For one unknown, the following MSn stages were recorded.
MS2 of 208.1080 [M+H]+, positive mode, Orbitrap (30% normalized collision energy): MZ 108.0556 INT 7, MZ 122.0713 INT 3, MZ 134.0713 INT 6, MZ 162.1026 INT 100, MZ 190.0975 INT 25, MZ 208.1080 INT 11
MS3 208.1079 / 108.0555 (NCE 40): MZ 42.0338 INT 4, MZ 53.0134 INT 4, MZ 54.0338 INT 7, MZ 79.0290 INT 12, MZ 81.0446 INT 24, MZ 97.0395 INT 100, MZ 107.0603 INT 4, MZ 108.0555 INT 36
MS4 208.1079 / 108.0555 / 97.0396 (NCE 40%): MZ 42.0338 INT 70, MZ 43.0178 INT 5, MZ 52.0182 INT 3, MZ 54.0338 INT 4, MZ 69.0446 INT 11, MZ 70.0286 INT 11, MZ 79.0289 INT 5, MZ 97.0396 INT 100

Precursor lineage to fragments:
C10H14N3O2+, minus C5H8O2 gives C5H6N3+
Molecular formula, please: C10H13N3O2
Candidate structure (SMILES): O=C(O)C1CCCN(c2ncccn2)C1
